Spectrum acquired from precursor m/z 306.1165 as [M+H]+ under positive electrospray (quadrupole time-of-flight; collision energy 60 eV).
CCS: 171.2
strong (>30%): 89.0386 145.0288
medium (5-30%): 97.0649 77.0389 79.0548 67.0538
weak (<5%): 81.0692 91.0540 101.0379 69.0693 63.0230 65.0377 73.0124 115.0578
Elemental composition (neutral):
C16H19NO3S
Compound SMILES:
C1CC(CNC(=O)c2cc3ccccc3o2)(SC)CCO1
Name:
N-{[4-(methylsulfanyl)oxan-4-yl]methyl}-1-benzofuran-2-carboxamide
